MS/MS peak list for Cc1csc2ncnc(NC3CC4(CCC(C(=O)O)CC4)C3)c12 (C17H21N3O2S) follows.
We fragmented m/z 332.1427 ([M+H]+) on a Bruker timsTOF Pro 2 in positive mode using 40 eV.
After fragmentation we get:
0-5%: 77.039 [C6H5+] 149.018 [C7H5N2S+]
5-30%: 79.055 [C6H7+] 93.070 [C7H9+] 121.102 [C9H13+] 192.060 [C9H10N3S+] 332.143 [C17H22N3O2S+]
30-100%: 166.044 [C7H8N3S+]
